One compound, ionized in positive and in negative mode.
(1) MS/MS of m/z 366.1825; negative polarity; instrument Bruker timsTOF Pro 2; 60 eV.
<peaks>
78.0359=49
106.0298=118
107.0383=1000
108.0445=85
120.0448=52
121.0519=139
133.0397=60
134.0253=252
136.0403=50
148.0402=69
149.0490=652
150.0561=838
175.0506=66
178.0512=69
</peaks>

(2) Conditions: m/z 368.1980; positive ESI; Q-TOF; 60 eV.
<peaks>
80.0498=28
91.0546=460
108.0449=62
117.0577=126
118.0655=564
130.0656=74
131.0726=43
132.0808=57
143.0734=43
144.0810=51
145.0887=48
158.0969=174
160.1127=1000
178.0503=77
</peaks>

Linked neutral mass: 367.1898 from 366.1825 as [M-H]-, 367.1907 from 368.1980 as [M+H]+
formula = C21H25N3O3
fragments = from the [M+H]+ precursor, 160.1127 C11H14N+; 158.0969 C11H12N+; 118.0655 C8H8N+; 117.0577 C8H7N+; 91.0546 C7H7+
name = 5-acetamido-2-hydroxy-N-methyl-N-{[2-(pyrrolidin-1-yl)phenyl]methyl}benzamide
smiles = CC(=O)Nc1ccc(O)c(C(=O)N(C)Cc2ccccc2N2CCCC2)c1
